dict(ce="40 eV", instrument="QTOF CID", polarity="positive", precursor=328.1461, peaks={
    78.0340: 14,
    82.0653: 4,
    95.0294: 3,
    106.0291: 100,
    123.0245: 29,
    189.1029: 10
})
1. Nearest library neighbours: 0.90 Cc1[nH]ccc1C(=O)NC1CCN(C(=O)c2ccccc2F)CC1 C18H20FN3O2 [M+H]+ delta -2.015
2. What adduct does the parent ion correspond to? [M+H]+
3. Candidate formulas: C18H18FN3O2 (+1.6 ppm), C15H19F2N3O3 (-1.9 ppm), C8H19F2N9OS (-4.0 ppm), C14H24ClF2NO3 (-7.5 ppm); 40 CHNOPSFCl formulas within 10 ppm
4. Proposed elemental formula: C18H18FN3O2
5. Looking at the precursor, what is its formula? C18H19FN3O2+
6. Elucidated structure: C1CC(NC(=O)c2ccccc2F)CCN1Cc1ccc(C#N)o1
7. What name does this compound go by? N-{1-[(5-cyanofuran-2-yl)methyl]piperidin-4-yl}-2-fluorobenzamide
